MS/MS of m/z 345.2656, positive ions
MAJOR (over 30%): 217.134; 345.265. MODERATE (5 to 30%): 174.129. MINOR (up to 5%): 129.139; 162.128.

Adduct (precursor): [M+H]+. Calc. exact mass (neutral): 344.2576. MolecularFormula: C20H32N4O. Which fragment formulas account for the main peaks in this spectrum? 217.134 C13H17N2O+; 174.129 C12H16N+; 129.139 C7H17N2+. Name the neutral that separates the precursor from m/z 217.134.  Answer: C7H16N2. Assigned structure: NCCC1CCCN(C(=O)NCc2ccccc2N2CCCCC2)C1. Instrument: Bruker timsTOF Pro 2. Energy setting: 20 eV. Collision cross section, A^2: 184.1.
